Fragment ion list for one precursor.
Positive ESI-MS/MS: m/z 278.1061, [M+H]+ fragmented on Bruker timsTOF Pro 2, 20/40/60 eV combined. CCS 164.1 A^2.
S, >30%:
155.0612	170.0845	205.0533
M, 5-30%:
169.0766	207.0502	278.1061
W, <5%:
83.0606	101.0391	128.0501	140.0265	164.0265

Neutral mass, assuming [M+H]+: 278.1061 - 1.0073 = 277.0988 Da.
Of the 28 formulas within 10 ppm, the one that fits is C14H16ClN3O (+2.3 ppm, RDBE 8).
MS2 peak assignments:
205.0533 C11H10ClN2+, loss of C3H7NO
170.0845 C11H10N2+, loss of C3H7ClNO
169.0766 C11H9N2+, loss of C3H8ClNO
155.0612 C10H7N2+, loss of C4H10ClNO
83.0606 C4H7N2+, loss of C10H10ClNO
Suggested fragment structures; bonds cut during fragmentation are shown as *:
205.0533 *C(c1ccc(Cl)cc1)c1nccn1C
170.0845 *c1ccc(C(*)c2nccn2C)cc1
169.0766 *c1ccc(C(*)c2nccn2C)cc1
83.0606 *c1nccn1C
The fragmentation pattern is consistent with n1(C)ccnc1C(NC(=O)CC)c1ccc(Cl)cc1, formula C14H16ClN3O.
